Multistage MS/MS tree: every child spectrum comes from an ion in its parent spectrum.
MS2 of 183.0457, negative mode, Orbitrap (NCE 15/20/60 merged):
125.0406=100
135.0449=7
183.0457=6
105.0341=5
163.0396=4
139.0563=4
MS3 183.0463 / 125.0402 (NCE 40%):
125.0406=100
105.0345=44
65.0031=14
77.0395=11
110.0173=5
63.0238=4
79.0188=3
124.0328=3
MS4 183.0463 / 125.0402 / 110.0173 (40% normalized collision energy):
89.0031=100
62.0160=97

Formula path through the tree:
C9H8FO3-, minus C2H2O2 gives C7H6FO-, minus CH3 gives C6H3FO-
{"adduct": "[M-H]-", "formula": "C9H9FO3", "smiles": "Cc1ccc(F)c(OCC(=O)O)c1", "name": "2-(2-fluoro-5-methylphenoxy)acetic acid"}
